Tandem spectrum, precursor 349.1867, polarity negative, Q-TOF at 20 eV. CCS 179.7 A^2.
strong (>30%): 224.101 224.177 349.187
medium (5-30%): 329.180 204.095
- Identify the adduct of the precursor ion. [M-H]-
- what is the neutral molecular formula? C15H25F3N4O2
- SMILES: O=C(NC1CCCCC1)NC1CCN(C(=O)NCC(F)(F)F)CC1
